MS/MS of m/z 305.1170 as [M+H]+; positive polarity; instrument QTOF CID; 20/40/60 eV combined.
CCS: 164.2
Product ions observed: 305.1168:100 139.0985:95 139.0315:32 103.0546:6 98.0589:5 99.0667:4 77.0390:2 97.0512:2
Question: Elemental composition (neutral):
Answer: C15H17ClN4O
Question: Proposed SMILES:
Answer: C(C(=O)Nc1nnc(C)n1C1CC1)c1cccc(C)c1Cl
